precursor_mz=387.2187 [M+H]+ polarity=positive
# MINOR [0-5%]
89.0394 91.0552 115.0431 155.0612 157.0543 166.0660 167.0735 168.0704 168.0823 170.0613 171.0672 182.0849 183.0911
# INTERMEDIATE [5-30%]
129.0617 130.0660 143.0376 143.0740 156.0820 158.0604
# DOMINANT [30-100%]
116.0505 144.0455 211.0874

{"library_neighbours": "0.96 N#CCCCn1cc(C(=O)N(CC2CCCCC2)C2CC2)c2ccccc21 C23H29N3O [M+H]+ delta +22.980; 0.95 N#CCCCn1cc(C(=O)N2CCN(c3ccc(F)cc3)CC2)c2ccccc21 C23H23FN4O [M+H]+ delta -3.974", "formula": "C24H26N4O", "name": "4-[3-(4-benzylpiperazine-1-carbonyl)-1H-indol-1-yl]butanenitrile", "smiles": "N#CCCCn1cc(C(=O)N2CCN(Cc3ccccc3)CC2)c2ccccc21", "instrument": "Bruker timsTOF Pro 2", "collision_energy": "60 eV", "ccs": "195.3"}
